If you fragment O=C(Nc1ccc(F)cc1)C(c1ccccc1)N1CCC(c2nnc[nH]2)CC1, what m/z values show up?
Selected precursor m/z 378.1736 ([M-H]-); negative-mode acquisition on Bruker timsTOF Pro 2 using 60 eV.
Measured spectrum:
> 30 %: m/z 94.0414 [C4H4N3-], 149.0829 [C7H9N4-], 241.1461 [C14H17N4-]
5–30 %: m/z 81.0334, 107.0493, 108.0572 [C5H6N3-], 110.0415 [C6H5FN-], 110.0724 [C5H8N3-], 120.0563 [C6H6N3-], 121.0516 [C5H5N4-], 122.0715 [C6H8N3-], 134.0716 [C7H8N3-], 151.0990 [C7H11N4-], 226.0672 [C14H9FNO-], 239.1311
≤ 5 %: m/z 142.0663 [C10H8N-], 163.0994 [C8H11N4-]
CCS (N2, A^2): 188.6
